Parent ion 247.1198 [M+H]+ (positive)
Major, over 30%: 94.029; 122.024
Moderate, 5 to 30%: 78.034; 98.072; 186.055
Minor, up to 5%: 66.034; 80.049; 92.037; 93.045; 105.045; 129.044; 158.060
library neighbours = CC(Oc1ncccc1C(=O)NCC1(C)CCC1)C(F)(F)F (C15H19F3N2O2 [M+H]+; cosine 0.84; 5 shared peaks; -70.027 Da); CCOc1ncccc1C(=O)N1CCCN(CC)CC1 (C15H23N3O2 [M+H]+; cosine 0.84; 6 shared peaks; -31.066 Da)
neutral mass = 246.1117
formula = C12H14N4O2
fragments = 122.024 C6H4NO2+, 98.072 C4H8N3+, 94.029 C5H4NO+, 93.045 C5H5N2+, 80.049 C5H6N+, 78.034 C5H4N+, 66.034 C4H4N+
groups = amide, pyridine, pyrazole
smiles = c1cc(NC(=O)c2cccnc2OCC)nn1C
instrument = Bruker timsTOF Pro 2
collision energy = 60 eV
